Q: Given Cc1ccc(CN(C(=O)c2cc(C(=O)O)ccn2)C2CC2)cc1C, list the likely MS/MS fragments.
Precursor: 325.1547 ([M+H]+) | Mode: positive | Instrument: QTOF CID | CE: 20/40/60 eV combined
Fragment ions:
m/z (Th)  INTENSITY  ion
119.087  75  C9H11+
167.075  22  C12H9N+
181.089  25
196.113  32
210.093  61
279.150  67  C18H19N2O+
307.145  25  C19H19N2O2+
325.155  100  C19H21N2O3+
Collision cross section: 181.2
